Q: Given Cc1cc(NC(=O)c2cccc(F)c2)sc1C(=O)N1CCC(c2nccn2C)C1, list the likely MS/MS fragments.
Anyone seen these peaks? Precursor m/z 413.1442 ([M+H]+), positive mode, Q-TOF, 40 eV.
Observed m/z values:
+++, over 30%: 123.0247 262.0340 152.1189
++, 5 to 30%: 178.0981 123.0923 264.0318 95.0296 135.0922
+, up to 5%: 141.0012
